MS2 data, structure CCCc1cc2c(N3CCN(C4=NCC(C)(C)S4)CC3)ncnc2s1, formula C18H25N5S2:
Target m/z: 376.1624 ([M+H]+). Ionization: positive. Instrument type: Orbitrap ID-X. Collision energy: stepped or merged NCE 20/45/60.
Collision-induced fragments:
+++ [>30%]: 191.0512 [C9H9N3S+],217.0670 [C11H11N3S+],220.0905 [C11H14N3S+],246.1060 [C13H16N3S+],376.1628 [C18H26N5S2+] | ++ [5-30%]: 44.0496 [C2H6N+],55.0543 [C4H7+],70.0651 [C4H8N+],98.0963,126.1276,157.0794 [C7H13N2S+],177.0483 [C9H9N2S+],183.0953 [C9H15N2S+],288.1276 [C14H18N5S+] | + [<5%]: 189.0357 [C9H7N3S+],305.0889 [C14H17N4S2+]
